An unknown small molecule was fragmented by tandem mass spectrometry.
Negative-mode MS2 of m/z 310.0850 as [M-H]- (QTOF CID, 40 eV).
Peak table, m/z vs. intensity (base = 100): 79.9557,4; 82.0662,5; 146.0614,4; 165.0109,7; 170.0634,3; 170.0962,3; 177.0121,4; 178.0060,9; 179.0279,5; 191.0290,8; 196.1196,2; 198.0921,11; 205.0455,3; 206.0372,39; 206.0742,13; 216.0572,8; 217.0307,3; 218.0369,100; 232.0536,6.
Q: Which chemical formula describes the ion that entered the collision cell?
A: C15H17ClNO4-
Q: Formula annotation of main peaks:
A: 191.0290 C11H8ClO-, 179.0279 C10H8ClO-, 177.0121 C10H6ClO-, 146.0614 C9H8NO-, 82.0662 C5H8N-
Q: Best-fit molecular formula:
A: C15H18ClNO4
Q: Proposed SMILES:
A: c1c(Cl)ccc(C)c1C(=O)N1CCCC1(COC)C(=O)O
